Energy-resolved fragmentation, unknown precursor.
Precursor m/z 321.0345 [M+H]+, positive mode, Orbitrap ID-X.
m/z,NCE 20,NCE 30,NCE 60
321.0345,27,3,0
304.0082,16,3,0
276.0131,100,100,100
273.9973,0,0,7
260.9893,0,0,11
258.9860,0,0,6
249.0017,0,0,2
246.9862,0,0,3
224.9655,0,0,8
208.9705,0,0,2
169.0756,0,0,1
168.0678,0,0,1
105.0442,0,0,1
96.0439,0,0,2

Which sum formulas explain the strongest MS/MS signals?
304.0082 C13H11BrN3O+; 276.0131 C12H11BrN3+
Formula:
C13H13BrN4O
SMILES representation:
NC(=O)C1CCCN1c1ncc2cc(Br)ccc2n1
What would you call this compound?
1-(6-bromoquinazolin-2-yl)pyrrolidine-2-carboxamide
